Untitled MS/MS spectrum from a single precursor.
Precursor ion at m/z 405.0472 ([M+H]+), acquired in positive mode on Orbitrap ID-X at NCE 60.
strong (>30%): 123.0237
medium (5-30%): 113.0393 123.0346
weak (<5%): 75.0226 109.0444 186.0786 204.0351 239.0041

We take [M+H]+, so the intact neutral weighs 405.0472 - 1.0073 = 404.0399 Da.
140 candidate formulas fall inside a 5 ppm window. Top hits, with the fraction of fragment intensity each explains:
C12H13F5N4O2S2 -0.2 ppm, 100%
C19H14ClFN2O3S +0.4 ppm, 100%
C10H10F2N10O2S2 +0.4 ppm, 100%
C14H11F3N4O5S -0.7 ppm, 100%
C18H14FN2O4PS +0.8 ppm, 100%
Fragment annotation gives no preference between C19H14ClFN2O3S and C12H13F5N4O2S2; C19H14ClFN2O3S is the formula (+0.4 ppm, RDBE 13).
Reading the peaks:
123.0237 C7H4FO+, loss of C12H11ClN2O2S
109.0444 C7H6F+, loss of C12H9ClN2O3S; fluorobenzyl
Putative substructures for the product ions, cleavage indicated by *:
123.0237 *C(=O)c1ccc(F)cc1
Verdict: COc1ccc(-n2ccnc(SCC(=O)c3ccc(F)cc3)c2=O)cc1Cl (formula C19H14ClFN2O3S).
